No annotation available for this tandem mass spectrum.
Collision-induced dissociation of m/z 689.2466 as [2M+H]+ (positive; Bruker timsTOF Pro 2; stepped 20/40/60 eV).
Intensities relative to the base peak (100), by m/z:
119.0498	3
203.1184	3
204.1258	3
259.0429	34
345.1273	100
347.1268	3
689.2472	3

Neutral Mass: 344.1195
Precursor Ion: C36H41N4O6S2+
Fragments: 259.0429 C14H11O3S+; 119.0498 C8H7O+
Formula: C18H20N2O3S
Rdbe: 10
Groups: amide, sulfone, primary amine, benzene ring, pyrrolidine
Smiles: NC1CCN(C(=O)c2cccc(CS(=O)(=O)c3ccccc3)c2)C1
Name: 1-{3-[(benzenesulfonyl)methyl]benzoyl}pyrrolidin-3-amine
